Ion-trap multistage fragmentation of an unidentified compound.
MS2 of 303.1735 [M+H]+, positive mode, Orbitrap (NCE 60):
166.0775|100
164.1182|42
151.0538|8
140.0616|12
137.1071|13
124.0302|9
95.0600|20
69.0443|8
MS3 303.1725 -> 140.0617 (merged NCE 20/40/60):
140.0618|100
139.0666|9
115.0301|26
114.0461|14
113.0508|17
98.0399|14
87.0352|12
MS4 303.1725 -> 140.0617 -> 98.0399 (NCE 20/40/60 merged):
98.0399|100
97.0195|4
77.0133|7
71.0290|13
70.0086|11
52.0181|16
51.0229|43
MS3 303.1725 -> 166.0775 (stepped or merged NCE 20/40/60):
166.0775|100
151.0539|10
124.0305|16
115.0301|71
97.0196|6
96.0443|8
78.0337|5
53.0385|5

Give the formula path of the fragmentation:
C15H20FN6+ -(C9H13N3)-> C6H7FN3+ -(CH2N2)-> C5H5FN+
C15H20FN6+ -(C7H11N3)-> C8H9FN3+
Question: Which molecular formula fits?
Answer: C15H19FN6
Question: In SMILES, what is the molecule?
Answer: CC(C)c1nccc(N2CCN(c3ncc(F)cn3)CC2)n1
